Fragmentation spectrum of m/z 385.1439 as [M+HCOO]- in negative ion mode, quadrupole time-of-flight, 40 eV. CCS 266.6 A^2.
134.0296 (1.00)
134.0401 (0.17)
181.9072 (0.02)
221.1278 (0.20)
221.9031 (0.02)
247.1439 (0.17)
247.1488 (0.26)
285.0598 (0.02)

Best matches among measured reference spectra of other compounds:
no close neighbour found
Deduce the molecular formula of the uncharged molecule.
C16H24N2O4S
Deduce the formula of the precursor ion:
C17H25N2O6S-
Write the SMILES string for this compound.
CC(C)OCc1cccc(CNC(=O)N2CCS(=O)(=O)CC2)c1
